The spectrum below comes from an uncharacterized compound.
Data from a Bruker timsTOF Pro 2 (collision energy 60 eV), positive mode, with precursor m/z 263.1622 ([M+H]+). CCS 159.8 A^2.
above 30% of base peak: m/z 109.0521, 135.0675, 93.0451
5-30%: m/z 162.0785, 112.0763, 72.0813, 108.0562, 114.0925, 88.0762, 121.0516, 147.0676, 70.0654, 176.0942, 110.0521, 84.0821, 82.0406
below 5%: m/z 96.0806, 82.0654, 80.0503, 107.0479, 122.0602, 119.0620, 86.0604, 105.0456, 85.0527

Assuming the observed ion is [M+H]+, M is 263.1622 - 1.0073 = 262.1549 Da.
Even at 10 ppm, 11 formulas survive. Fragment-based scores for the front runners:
C9H19FN6O2 -1.6 ppm, 89%
C12H18N6O +2.7 ppm, 98%
C10H23N4O2P -3.6 ppm, 83%
C12H18N6O (+2.7 ppm, RDBE 7) gives the best fit to the product ions.
Consistent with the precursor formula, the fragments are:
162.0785 C7H8N5+, loss of C5H11NO
135.0675 C6H7N4+, loss of C6H12N2O
112.0763 C6H10NO+, loss of C6H9N5
93.0451 C5H5N2+, loss of C7H14N4O
72.0813 C4H10N+, loss of C8H9N5O
Putative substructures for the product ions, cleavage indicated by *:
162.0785 *CNc1cc(C)nc2ncnn12
135.0675 *c1cc(C)nc2ncnn12
112.0763 *CC1CN(C)CCO1
72.0813 *CCN(C)C*
So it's Cc1cc(NCC2CN(C)CCO2)n2ncnc2n1, which fits C12H18N6O.
